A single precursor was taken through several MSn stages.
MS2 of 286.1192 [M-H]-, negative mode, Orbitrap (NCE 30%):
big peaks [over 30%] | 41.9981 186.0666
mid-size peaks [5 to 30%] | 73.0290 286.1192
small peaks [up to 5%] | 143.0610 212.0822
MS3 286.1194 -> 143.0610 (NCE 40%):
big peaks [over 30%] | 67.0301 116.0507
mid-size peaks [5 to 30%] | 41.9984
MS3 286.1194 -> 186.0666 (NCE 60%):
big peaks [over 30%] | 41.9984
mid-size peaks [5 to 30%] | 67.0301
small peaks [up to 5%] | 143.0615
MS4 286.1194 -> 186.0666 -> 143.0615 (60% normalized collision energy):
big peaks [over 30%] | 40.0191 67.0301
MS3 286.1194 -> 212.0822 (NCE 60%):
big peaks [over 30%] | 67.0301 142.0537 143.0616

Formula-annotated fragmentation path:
C15H16N3O3- -(C6H9NO3)-> C9H7N2-
C15H16N3O3- -(C5H8O2)-> C10H8N3O- -(CHNO)-> C9H7N2-
C15H16N3O3- -(C3H6O2)-> C12H10N3O-
MolecularFormula: C15H17N3O3. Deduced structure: CC(NC(=O)c1ccc(-n2cccn2)cc1)C(C)C(=O)O. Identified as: 2-methyl-3-{[4-(1H-pyrazol-1-yl)phenyl]formamido}butanoic acid.
